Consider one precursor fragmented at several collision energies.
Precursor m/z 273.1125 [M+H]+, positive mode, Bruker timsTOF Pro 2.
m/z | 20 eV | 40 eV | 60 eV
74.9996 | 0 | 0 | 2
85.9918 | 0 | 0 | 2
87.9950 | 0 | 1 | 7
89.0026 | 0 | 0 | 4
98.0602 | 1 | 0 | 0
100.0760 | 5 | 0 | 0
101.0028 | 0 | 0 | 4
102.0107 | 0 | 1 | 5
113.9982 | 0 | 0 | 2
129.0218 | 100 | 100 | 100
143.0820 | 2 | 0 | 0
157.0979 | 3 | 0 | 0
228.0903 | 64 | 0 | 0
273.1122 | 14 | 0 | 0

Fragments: 228.0903 C10H15ClN3O+; 129.0218 C5H6ClN2+
Formula: C11H17ClN4O2
Smiles: C(N)(=O)C1CC(OC)CN1Cc1c(Cl)cnn1C
